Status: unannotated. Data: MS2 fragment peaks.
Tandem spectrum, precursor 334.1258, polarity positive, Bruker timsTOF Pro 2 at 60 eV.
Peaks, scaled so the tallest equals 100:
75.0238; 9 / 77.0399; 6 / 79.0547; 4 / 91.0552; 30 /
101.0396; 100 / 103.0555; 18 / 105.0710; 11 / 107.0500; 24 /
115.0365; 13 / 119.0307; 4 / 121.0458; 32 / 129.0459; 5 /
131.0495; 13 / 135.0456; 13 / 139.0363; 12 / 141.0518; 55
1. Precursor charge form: [M+H]+
2. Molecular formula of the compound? C18H17F2NO3
3. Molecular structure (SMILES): C(=O)(CCc1ccc(C(=O)O)cc1)NC(C)c1ccc(F)c(F)c1
